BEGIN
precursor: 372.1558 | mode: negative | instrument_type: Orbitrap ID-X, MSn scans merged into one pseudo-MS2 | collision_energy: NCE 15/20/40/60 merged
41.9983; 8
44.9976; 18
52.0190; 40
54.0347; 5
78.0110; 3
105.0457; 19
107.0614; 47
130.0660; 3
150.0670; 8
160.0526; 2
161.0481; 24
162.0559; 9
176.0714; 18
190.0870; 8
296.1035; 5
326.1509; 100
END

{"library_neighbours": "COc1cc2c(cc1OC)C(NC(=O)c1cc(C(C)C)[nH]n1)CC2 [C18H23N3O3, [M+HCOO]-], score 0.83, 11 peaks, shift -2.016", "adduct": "[M+HCOO]-", "candidate_formulas": "C13H22ClN7O (+0.5 ppm), C13H21F4N3O2 (+1.9 ppm), C18H21N3O3 (-2.1 ppm), C11H21N9OS (-4.2 ppm), C12H26ClN3O5 (+4.6 ppm); 18 CHNOPSFCl formulas within 5 ppm", "formula": "C18H21N3O3", "fragments": "326.1509 C18H20N3O3-; 190.0870 C11H12NO2-; 176.0714 C10H10NO2-; 162.0559 C9H8NO2-; 161.0481 C9H7NO2-; 107.0614 C6H7N2-; 105.0457 C6H5N2-; 52.0190 C3H2N-", "diagnostic_ions": "41.9983 = cyanate", "smiles": "C1Cc2cc(OC)c(OC)cc2C1NC(=O)c1n[nH]c2c1CCC2"}
